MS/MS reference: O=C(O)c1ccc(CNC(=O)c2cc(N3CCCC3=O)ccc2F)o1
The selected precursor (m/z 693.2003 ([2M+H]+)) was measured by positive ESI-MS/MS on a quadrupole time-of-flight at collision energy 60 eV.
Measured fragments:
m/z 206.0611;1000(C11H9FNO2+) 329.0930;567(C17H14FN2O4+) 125.0237;457(C6H5O3+) 204.0454;361(C11H7FNO2+) 109.0286;117(C6H5O2+) 301.0985;66(C16H14FN2O3+) 97.0284;34(C5H5O2+) 81.0338;27(C5H5O+).
